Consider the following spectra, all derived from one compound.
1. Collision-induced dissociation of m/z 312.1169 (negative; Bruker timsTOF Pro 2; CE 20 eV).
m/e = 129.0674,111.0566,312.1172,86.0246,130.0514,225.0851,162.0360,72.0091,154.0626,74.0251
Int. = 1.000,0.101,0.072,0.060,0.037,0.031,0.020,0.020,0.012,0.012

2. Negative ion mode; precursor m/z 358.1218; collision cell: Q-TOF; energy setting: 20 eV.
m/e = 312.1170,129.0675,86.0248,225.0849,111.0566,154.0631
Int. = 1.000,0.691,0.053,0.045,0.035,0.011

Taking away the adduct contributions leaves 313.1242 from 312.1169 as [M-H]-; 313.1236 from 358.1218 as [M+HCOO]-.
{"formula": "C14H17F2N3O3", "fragments": "from the [M+HCOO]- precursor, 312.1170 C14H16F2N3O3-; 225.0849 C11H11F2N2O-; 129.0675 C5H9N2O2-; 111.0566 C5H7N2O-; 86.0248 C3H4NO2-", "smiles": "CC(NC(=O)N1CCOC(C(N)=O)C1)c1cccc(F)c1F", "name": "N4-[1-(2,3-difluorophenyl)ethyl]morpholine-2,4-dicarboxamide"}
